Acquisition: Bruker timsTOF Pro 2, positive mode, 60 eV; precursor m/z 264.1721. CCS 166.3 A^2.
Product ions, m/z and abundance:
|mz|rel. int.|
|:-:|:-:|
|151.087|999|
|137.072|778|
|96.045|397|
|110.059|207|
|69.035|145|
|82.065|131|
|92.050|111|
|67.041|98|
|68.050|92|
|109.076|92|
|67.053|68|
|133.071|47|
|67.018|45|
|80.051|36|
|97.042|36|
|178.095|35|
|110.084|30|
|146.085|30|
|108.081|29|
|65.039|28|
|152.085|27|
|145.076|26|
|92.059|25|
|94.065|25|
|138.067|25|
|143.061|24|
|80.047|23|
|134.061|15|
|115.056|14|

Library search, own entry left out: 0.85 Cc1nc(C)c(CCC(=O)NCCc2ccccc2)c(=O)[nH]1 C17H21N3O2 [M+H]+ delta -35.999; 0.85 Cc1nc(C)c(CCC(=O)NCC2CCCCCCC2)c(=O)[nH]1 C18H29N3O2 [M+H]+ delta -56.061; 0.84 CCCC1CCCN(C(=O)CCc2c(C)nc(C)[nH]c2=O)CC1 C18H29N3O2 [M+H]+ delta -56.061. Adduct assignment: [M+H]+. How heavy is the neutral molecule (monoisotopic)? 263.1634. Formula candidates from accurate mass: C12H26NO3P (-0.8 ppm), C13H26ClNO2 (-1.5 ppm), C14H21N3O2 (+5.5 ppm), C9H22ClN7 (+8.7 ppm); 9 CHNOPSFCl formulas within 10 ppm. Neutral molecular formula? C14H21N3O2. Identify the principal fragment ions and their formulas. 151.087 C8H11N2O+, 137.072 C7H9N2O+, 96.045 C5H6NO+. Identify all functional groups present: amide, pyrimidine. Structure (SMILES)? Cc1nc(C)c(CCC(=O)NC(C)C2CC2)c(=O)[nH]1.
